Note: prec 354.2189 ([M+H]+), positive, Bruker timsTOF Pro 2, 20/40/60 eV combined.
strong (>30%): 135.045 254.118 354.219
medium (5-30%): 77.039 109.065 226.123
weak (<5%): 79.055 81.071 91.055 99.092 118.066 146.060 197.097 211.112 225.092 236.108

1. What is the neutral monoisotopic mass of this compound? 353.2103
2. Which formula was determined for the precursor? C21H28N3O2+
3. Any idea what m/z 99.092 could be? C5H11N2+
4. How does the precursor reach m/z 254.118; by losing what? C5H12N2
5. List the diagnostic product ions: 91.055 = benzyl/tropylium, 77.039 = phenyl
6. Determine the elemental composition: C21H27N3O2
7. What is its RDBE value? 10
8. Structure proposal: CN1CCN(Cc2ccc(CNC(=O)c3occ4c3CCC4)cc2)CC1
9. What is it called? N-({4-[(4-methylpiperazin-1-yl)methyl]phenyl}methyl)-4H,5H,6H-cyclopenta[c]furan-1-carboxamide
